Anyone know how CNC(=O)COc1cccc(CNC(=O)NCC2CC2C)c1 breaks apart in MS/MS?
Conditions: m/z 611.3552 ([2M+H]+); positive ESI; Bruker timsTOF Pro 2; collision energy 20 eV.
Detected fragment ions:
178.086 23
195.114 136
238.119 35
306.182 999
CCS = 240.1
